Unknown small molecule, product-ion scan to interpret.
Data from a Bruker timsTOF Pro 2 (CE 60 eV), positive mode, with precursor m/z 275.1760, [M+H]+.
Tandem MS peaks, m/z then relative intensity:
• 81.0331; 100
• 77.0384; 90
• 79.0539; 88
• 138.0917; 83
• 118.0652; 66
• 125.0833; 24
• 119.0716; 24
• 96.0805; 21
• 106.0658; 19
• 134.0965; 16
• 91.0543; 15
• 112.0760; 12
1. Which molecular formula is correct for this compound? C16H22N2O2
2. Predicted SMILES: CC(CNc1ccccc1)NC(=O)C1CC2CCC1O2
